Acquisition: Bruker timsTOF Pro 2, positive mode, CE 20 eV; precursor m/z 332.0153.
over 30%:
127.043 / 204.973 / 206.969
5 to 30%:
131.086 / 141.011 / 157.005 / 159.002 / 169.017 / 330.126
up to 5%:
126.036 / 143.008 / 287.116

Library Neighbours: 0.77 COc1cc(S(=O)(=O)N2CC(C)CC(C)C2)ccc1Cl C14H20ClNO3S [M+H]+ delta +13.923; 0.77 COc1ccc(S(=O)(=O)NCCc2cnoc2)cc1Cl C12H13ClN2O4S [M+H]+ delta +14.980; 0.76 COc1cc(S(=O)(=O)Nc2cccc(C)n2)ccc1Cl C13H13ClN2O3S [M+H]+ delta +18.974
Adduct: [M+H]+
Formula: C13H11ClFNO4S
Fragments: 204.973 C7H6ClO3S+, 126.036 C6H5FNO+
Groups: phenol, methoxy, aniline nitrogen, sulfonamide, benzene ring, aryl fluoride, aryl chloride
Smiles: COc1ccc(S(=O)(=O)Nc2c(O)cccc2F)cc1Cl
